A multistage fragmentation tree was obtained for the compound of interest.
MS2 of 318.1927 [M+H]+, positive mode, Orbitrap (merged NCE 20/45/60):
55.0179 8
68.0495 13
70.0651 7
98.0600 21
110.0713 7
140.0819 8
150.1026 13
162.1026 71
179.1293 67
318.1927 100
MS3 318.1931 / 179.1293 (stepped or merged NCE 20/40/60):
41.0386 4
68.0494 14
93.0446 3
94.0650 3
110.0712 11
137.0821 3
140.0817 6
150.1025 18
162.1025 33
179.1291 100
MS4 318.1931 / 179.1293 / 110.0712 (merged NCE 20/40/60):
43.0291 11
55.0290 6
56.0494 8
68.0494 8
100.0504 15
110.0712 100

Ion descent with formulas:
C16H24N5O2+, minus C7H9NO2 gives C9H15N4+, minus C4H7N gives C5H8N3+
1. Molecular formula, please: C16H23N5O2
2. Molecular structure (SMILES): O=C(CC1CCCC(=O)N1)NCc1nnc(C2CC2)n1C1CC1
